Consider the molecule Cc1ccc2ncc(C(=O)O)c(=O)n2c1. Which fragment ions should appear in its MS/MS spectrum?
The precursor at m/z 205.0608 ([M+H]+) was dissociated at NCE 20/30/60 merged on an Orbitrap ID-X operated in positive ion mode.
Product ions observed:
+++ >30%	110.0597 / 205.0606 [C10H9N2O3+]
++ 5-30%	65.0382 / 92.0491 / 119.0603 [C7H7N2+] / 137.0709 / 161.0708 [C9H9N2O+] / 187.0501 [C10H7N2O2+]
